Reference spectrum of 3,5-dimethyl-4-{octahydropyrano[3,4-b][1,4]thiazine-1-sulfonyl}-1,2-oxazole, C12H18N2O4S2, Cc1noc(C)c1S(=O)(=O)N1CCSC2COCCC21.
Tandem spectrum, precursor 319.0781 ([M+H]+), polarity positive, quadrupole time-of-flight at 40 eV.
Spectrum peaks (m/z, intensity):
5–30 %	203.049 [C7H11N2O3S+]; 115.021 [C5H7OS+]; 114.038 [C5H8NS+]; 98.059 [C5H8NO+]; 87.027 [C4H7S+]; 85.011 [C4H5S+]; 82.063
> 30 %	162.022 [C5H8NO3S+]; 160.006 [C5H6NO3S+]; 128.053 [C6H10NS+]; 117.997 [C3H4NO2S+]; 83.049 [C5H7O+]
CCS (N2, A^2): 169.5
